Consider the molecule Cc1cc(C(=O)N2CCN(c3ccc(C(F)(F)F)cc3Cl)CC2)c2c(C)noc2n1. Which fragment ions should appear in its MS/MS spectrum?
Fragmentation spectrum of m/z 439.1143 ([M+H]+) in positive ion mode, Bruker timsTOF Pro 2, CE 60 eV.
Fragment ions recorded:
| m/z | rel. int. | ion |
|---|---|---|
| 94.065 | 25 |  |
| 106.029 | 16 |  |
| 108.044 | 38 |  |
| 122.060 | 38 |  |
| 131.060 | 21 | C8H7N2+ |
| 135.055 | 16 | C7H7N2O+ |
| 147.055 | 18 | C8H7N2O+ |
| 149.071 | 20 | C8H9N2O+ |
| 159.056 | 70 | C9H7N2O+ |
| 177.066 | 100 | C9H9N2O2+ |
| 191.082 | 16 |  |
| 199.055 | 18 |  |
| 203.082 | 16 | C11H11N2O2+ |
| 205.998 | 29 | C8H4ClF3N+ |
| 218.092 | 17 |  |
| 247.025 | 22 | C10H7ClF3N2+ |
